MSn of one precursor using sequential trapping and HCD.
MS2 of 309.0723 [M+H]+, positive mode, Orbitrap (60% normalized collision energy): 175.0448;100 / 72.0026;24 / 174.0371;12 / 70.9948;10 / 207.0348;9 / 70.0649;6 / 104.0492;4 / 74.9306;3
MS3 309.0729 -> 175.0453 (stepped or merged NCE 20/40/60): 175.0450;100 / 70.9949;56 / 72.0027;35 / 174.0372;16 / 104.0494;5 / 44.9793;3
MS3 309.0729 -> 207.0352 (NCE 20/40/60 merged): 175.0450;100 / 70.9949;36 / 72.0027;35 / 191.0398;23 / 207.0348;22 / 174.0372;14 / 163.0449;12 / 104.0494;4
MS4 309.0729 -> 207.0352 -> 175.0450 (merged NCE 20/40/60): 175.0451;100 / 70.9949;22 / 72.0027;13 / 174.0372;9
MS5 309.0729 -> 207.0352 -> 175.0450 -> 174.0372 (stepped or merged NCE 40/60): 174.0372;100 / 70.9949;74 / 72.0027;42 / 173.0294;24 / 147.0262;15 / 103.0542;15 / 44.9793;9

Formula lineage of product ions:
C14H17N2O2S2+ -(C4H8NO2S)-> C10H9NS+
FORMULA: C14H16N2O2S2
SMILES: Cc1csc(-c2ccc(S(=O)(=O)NC3(C)CC3)cc2)n1
